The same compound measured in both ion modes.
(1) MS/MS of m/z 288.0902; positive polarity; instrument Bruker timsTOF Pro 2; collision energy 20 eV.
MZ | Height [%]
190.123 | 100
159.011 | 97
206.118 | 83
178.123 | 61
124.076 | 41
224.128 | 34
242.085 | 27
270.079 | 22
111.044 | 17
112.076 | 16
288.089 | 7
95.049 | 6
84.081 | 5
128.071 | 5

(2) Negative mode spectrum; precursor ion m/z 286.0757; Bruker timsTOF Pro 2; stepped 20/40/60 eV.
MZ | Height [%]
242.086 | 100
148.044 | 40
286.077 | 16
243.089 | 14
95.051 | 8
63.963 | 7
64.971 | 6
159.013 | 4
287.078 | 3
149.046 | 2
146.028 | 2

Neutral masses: 287.0829 from 288.0902 as [M+H]+; 287.0830 from 286.0757 as [M-H]-.
1. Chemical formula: C12H17NO5S
2. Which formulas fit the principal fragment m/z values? from the [M+H]+ precursor, 270.079 C12H16NO4S+, 242.085 C11H16NO3S+, 159.011 C6H7O3S+, 112.076 C6H10NO+, 111.044 C6H7O2+
3. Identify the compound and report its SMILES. Cc1cc(S(=O)(=O)N2CC(C)C(C(=O)O)C2)c(C)o1
